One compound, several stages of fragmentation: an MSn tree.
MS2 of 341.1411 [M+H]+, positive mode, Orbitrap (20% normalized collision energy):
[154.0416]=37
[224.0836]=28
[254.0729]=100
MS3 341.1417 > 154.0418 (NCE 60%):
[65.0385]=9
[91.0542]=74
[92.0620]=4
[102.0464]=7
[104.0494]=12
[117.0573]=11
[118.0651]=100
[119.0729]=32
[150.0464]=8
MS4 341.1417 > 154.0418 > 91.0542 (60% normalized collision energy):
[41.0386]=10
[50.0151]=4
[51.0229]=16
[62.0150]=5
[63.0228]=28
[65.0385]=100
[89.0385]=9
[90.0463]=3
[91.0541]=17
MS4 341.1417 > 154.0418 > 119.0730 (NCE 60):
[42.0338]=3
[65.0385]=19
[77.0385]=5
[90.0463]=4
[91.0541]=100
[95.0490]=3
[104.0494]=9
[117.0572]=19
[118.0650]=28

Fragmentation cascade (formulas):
C20H22ClN2O+ -(C12H13NO)-> C8H9ClN+ -(CH2ClN)-> C7H7+
C20H22ClN2O+ -(C12H13NO)-> C8H9ClN+ -(Cl)-> C8H9N+
Formula: C20H21ClN2O
Smiles: CC(C)C(=O)NCC(c1ccccc1Cl)c1c[nH]c2ccccc12
